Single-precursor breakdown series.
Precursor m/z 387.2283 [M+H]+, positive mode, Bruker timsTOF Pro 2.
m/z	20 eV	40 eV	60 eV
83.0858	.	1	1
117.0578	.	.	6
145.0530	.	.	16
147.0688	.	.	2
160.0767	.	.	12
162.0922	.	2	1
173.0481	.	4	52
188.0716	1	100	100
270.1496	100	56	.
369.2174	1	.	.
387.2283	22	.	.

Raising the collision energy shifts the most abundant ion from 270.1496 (C17H20NO2+) to 188.0716 (C11H10NO2+).
{"fragments": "270.1496 C17H20NO2+, 188.0716 C11H10NO2+, 160.0767 C10H10NO+", "formula": "C22H30N2O4", "smiles": "COc1ccc2c(c1)c(C(=O)NCC1(O)CCOC1)c(C)n2C1CCCCC1"}
